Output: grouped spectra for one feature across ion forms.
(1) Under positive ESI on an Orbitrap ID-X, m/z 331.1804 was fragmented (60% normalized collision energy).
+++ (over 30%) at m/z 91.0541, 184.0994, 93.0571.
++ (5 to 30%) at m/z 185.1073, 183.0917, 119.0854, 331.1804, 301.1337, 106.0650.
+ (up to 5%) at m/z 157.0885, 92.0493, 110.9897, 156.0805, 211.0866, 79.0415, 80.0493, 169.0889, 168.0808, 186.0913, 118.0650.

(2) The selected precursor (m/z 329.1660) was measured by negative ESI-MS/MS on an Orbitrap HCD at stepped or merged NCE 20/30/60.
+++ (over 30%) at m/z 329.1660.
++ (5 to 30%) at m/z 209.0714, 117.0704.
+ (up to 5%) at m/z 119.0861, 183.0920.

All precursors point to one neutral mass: 330.1731 from 331.1804 as [M+H]+; 330.1733 from 329.1660 as [M-H]-.
Which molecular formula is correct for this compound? C22H22N2O
Major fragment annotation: from the [M+H]+ precursor, 185.1073 C12H13N2+; 184.0994 C12H12N2+; 183.0917 C12H11N2+; 93.0571 C6H7N+; 91.0541 C7H7+
In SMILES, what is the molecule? c1(Cc2ccc(NC(=O)C(CC)c3ccccc3)cc2)ccncc1
State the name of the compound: 2-phenyl-N-[4-(4-pyridinylmethyl)phenyl]butanamide
